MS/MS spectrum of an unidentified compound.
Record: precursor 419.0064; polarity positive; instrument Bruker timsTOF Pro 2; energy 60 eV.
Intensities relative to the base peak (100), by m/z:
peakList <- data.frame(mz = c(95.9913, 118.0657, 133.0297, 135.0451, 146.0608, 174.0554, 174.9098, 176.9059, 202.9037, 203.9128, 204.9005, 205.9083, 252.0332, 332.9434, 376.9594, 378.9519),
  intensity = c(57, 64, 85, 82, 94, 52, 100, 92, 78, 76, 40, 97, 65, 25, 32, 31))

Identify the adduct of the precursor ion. [M+H]+. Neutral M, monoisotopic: 417.9987. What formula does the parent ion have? C18H16BrN2O3S+. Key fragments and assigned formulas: 376.9594 C15H10BrN2O3S+; 135.0451 C8H7O2+; 133.0297 C8H5O2+. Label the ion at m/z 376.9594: C15H10BrN2O3S+. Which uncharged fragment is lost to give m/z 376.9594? C3H6. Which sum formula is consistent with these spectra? C18H15BrN2O3S. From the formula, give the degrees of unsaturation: 12. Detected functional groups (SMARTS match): methoxy; benzene ring; thiophene; pyrimidine; aryl bromide. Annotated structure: C=CCOc1ccc(C=Cc2nc3sc(Br)cc3c(=O)[nH]2)cc1OC. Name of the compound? 6-bromo-2-{2-[3-methoxy-4-(prop-2-en-1-yloxy)phenyl]ethenyl}-3H,4H-thieno[2,3-d]pyrimidin-4-one.
